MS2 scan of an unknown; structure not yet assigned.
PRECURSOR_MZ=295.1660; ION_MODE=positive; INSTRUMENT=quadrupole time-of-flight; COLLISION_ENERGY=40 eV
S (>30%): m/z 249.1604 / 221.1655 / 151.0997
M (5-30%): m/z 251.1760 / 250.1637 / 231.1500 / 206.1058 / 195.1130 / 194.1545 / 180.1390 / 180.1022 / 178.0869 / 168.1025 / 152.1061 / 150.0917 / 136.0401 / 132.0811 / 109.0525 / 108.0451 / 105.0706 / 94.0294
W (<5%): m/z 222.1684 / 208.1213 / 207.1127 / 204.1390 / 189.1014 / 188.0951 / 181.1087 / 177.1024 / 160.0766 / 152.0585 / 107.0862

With [M+H]+ as the ion type, we get M = 295.1660 - 1.0073 = 294.1587.
22 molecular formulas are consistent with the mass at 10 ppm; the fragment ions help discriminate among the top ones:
C15H22N2O4 +2.6 ppm, 92%
C13H19FN6O -5.8 ppm, 77%
C9H23N6O3P +6.1 ppm, 78%
C8H19FN8O3 +7.8 ppm, 60%
C10H20F2N6O2 -9.7 ppm, 67%
Fragment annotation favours C15H22N2O4, with a +2.6 ppm error and RDBE of 6.
How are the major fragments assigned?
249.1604 C14H21N2O2+, loss of formic acid (or H2O + CO) (CH2O2)
231.1500 C14H19N2O+, loss of CH4O3
221.1655 C13H21N2O+, loss of C2H2O3
195.1130 C10H15N2O2+, loss of C5H8O2
178.0869 C10H12NO2+, loss of C5H11NO2
151.0997 C9H13NO+, loss of C6H10NO3
94.0294 C5H4NO+, loss of C10H19NO3
The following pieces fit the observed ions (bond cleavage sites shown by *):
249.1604 *C(NC(=O)c1cc(O)nc(CC(C)C)c1)C(C)C
231.1500 *c1cc(C(=O)NC(*)C(C)C)cc(CC(C)C)n1
195.1130 *NC(=O)c1cc(O)nc(CC(C)C)c1
178.0869 *C(=O)c1cc(O)nc(CC(C)C)c1
Hence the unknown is CC(C)Cc1cc(C(=O)NC(C(=O)O)C(C)C)cc(O)n1, corresponding to C15H22N2O4.
